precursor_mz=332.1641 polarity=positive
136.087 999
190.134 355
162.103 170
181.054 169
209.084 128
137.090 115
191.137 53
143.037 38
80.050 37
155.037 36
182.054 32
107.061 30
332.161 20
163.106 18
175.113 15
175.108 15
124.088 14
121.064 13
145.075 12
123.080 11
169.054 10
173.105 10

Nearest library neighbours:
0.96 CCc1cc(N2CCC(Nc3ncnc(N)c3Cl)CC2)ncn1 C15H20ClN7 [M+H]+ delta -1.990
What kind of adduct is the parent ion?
[M+H]+
Which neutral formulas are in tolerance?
C17H22ClN5 (+1.4 ppm), C15H21N7S (-3.3 ppm), C11H24ClF2N5O2 (-5.5 ppm), C14H22FN3O5 (+7.5 ppm); 43 CHNOPSFCl formulas within 10 ppm
Identify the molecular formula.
C17H22ClN5
Formula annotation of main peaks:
209.084 C11H14ClN2+, 190.134 C11H16N3+, 181.054 C9H10ClN2+, 162.103 C9H12N3+, 136.087 C7H10N3+
Connectivity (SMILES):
CCc1cc(N2CCC(Nc3nccc(C)c3Cl)CC2)ncn1
Which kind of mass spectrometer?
Bruker timsTOF Pro 2
Energy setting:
40 eV
CCS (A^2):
279.9
